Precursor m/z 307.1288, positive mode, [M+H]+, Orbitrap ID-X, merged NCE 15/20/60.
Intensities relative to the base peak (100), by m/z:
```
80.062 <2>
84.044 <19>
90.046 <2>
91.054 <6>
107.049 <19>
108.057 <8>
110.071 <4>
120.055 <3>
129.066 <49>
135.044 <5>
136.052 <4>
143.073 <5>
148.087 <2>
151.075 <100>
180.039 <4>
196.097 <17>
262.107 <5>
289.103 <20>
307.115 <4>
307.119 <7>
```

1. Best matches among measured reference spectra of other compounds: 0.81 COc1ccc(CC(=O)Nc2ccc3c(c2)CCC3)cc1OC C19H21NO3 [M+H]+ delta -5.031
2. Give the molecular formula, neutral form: C15H18N2O5
3. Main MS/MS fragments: 196.097 C10H14NO3+, 151.075 C9H11O2+, 129.066 C5H9N2O2+, 107.049 C7H7O+, 84.044 C4H6NO+
4. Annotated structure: COc1ccc(CC(=O)NC2CCC(=O)NC2=O)cc1OC
